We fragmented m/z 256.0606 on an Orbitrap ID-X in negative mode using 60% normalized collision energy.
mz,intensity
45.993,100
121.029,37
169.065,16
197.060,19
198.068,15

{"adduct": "[M-H]-", "candidate_formulas": "C9H11F4NO3 (+1.4 ppm), C5H10F3N7S (+3.2 ppm), C14H11NO4 (-3.6 ppm), C6H13ClFN5O3 (-4.7 ppm); 13 CHNOPSFCl formulas within 5 ppm", "formula": "C14H11NO4", "smiles": "O=Cc1cc(Cc2ccccc2)cc([N+](=O)[O-])c1O"}
